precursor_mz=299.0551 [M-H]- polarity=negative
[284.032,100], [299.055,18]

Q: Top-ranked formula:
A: C16H12O6
Q: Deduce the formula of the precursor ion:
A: C16H11O6-
Q: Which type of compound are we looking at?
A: Phenylpropanoids and polyketides > Flavonoids > O-methylated flavonoids
Q: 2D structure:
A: COc1ccc(-c2cc(=O)c3c(O)cc(O)cc3o2)cc1O
Q: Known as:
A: Diosmetin
Q: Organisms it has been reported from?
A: Salvia nutans, Salvia candidissima, Origanum vulgare and others
Q: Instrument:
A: Orbitrap ID-X
Q: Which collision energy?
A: NCE 30
